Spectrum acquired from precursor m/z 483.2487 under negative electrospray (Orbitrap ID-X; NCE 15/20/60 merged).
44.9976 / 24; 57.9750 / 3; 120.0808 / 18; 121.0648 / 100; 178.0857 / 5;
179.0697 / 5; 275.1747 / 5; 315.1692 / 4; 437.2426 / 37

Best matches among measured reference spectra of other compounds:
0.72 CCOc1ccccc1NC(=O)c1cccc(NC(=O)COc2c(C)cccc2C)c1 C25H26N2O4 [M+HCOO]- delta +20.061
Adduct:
[M+HCOO]-
Formula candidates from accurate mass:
C17H33F3N8S (+0.9 ppm), C16H35ClF4N6O (+1.8 ppm), C19H39N2O7P (+2.3 ppm), C18H35F5N2O4 (-2.7 ppm), C26H34N2O4 (-3.1 ppm); 42 CHNOPSFCl formulas within 5 ppm
Molecular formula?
C26H34N2O4
Substructures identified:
amide, benzene ring
Best-matching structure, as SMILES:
Cc1ccc(C)c(OCC(=O)NC2CCCCC2NC(=O)COc2cc(C)ccc2C)c1
